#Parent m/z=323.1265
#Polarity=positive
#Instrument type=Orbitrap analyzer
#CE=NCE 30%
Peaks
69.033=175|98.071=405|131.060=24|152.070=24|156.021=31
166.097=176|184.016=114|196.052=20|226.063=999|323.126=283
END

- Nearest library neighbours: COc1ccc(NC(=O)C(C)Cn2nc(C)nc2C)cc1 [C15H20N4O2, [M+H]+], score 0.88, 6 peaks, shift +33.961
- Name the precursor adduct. [M+H]+
- Proposed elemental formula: C15H19ClN4O2
- Fragment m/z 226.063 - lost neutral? C4H7N3
- Double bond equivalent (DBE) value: 8
- Output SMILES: COc1ccc(Cl)cc1NC(=O)C(C)Cn1nc(C)nc1C
